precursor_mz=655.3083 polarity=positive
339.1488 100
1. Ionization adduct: [2M+Na]+
2. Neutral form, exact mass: 316.1587
3. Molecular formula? C18H21FN2O2
4. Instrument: Bruker timsTOF Pro 2
5. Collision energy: stepped 20/40/60 eV
6. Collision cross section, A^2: 258.5
